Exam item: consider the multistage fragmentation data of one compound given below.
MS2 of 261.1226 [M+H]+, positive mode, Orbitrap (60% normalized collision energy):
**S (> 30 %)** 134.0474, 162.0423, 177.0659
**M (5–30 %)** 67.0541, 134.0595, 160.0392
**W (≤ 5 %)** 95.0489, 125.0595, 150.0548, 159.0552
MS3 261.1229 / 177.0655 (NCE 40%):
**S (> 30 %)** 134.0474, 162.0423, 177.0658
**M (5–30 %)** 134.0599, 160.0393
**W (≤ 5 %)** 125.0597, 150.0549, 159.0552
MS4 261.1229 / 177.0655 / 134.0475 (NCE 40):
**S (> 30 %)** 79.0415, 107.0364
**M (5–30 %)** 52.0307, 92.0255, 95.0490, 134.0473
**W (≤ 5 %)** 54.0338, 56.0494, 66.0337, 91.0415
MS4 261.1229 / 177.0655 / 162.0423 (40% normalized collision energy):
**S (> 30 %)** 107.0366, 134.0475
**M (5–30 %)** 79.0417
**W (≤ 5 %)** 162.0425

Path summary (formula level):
C14H17N2O3+, minus C5H8O gives C9H9N2O2+, minus C2H3O gives C7H6N2O+
C14H17N2O3+, minus C5H8O gives C9H9N2O2+, minus CH3 gives C8H6N2O2+
Formula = C14H16N2O3
Smiles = OC1(Cn2cnc3cc(OC)ccc3c2=O)CCC1
